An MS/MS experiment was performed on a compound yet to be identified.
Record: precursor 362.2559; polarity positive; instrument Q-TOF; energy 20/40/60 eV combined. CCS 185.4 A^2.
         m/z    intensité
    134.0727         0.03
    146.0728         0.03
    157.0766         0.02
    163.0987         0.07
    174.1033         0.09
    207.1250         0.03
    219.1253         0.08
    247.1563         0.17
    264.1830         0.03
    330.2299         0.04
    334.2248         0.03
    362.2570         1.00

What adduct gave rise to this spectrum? [M+H]+. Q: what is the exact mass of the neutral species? 361.2478. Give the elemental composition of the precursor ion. C19H32N5O2+. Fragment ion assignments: 334.2248 C17H28N5O2+; 330.2299 C18H28N5O+; 264.1830 C13H22N5O+; 247.1563 C13H19N4O+; 219.1253 C11H15N4O+; 174.1033 C10H12N3+; 163.0987 C8H11N4+; 134.0727 C7H8N3+. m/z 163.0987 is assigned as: C8H11N4+. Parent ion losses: C2H4 (ethylene) to 334.2248; CH4O (methanol) to 330.2299. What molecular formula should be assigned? C19H31N5O2. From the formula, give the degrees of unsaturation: 7. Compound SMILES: COC1CC(CNC2CCN(c3nc(C(=O)N(C)C)nc(C)c3C)C2)C1. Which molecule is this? 4-[(3R)-3-{[(3-methoxycyclobutyl)methyl]amino}pyrrolidin-1-yl]-N,N,5,6-tetramethylpyrimidine-2-carboxamide.
